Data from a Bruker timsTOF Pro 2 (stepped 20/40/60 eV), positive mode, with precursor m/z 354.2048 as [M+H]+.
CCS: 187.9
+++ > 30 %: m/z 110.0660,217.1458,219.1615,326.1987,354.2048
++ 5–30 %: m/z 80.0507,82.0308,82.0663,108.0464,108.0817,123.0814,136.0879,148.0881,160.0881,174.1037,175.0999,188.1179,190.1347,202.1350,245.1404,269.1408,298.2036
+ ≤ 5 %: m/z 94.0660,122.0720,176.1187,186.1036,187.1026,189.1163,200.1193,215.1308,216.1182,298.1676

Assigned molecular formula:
C18H23N7O
Putative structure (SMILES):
O=C(c1cn(C2CC2)nn1)N1CC(c2nc(C3CC3)n[nH]2)C(C2CC2)C1
